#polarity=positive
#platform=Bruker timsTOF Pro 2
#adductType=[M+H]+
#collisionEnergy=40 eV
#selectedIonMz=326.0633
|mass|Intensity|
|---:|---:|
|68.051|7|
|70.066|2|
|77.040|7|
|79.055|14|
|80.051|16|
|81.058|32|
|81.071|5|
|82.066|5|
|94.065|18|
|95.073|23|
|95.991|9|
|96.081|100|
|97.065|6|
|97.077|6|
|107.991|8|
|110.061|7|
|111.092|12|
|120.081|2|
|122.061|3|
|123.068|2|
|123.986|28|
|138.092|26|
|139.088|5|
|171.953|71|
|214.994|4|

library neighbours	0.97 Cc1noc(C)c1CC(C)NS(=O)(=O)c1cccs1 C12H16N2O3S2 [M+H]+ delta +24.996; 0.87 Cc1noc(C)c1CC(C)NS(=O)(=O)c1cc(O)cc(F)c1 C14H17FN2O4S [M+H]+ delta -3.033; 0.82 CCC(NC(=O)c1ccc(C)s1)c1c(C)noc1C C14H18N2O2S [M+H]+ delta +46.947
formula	C13H15N3O3S2
smiles	Cc1noc(C)c1CC(C)NS(=O)(=O)c1ccc(C#N)s1
